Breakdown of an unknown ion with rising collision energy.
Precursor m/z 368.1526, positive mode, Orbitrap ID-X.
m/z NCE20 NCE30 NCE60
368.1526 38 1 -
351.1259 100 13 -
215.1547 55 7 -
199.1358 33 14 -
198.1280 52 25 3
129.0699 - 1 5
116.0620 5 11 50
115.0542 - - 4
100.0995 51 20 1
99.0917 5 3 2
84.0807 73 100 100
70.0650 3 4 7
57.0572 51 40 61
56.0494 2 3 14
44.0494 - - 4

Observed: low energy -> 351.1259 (C21H20ClN2O+) base peak; high energy -> 84.0807 (C5H10N+) base peak.
Q: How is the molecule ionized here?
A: [M+H]+
Q: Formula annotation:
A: C21H22ClN3O
Q: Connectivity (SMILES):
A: C1C(N)CCCN1C1Cc2ccccc2C1Oc1ccc(C#N)cc1Cl
